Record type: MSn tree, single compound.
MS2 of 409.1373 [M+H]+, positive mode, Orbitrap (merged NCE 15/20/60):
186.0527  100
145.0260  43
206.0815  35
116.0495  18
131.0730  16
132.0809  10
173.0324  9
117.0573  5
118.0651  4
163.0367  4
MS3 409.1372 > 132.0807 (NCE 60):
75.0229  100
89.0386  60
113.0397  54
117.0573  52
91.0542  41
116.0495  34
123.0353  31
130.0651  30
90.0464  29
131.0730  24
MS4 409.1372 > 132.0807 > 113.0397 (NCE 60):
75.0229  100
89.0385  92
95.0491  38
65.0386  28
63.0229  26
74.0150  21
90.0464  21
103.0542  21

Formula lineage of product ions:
C20H20F3N2O4+ -(C11H10F3NO4)-> C9H10N+
FORMULA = C20H19F3N2O4
SMILES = CON=C(C(=O)OC)c1ccccc1CON=C(C)c1cccc(C(F)(F)F)c1
NAME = Trifloxystrobin
